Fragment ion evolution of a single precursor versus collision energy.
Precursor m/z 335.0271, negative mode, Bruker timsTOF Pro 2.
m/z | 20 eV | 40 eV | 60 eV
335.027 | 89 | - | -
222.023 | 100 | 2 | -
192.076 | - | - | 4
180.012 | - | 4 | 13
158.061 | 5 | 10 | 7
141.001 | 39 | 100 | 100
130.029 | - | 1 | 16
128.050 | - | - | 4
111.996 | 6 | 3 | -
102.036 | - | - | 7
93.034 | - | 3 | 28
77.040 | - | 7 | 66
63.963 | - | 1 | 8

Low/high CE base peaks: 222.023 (C10H8NO3S-) / 141.001 (C6H5O2S-).
ADDUCT	[M-H]-
FRAGMENTS	222.023 C10H8NO3S-; 180.012 C8H6NO2S-; 158.061 C10H8NO-; 141.001 C6H5O2S-; 130.029 C8H4NO-; 77.040 C6H5-
FORMULA	C15H13ClN2O3S
SMILES	O=C(NC1CCS(=O)(=O)c2ccccc21)c1ccncc1Cl
